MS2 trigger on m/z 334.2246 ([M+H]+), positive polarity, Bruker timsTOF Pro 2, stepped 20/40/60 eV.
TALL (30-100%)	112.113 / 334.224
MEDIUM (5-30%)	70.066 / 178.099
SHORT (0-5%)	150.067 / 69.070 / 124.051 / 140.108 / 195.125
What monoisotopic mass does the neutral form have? 333.2165
Which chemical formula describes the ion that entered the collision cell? C17H28N5O2+
What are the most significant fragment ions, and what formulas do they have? 178.099 C9H12N3O+; 112.113 C7H14N+; 70.066 C4H8N+
Which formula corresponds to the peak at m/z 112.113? C7H14N+
Interpret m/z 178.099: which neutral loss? C8H16N2O
Predicted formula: C17H27N5O2
What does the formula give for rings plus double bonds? 7
Which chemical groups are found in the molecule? amide; tertiary amine; aniline nitrogen; piperidine
Structure, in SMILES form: CC1CCN(CC(=O)NC2CCCN(c3ncc[nH]c3=O)C2)CC1
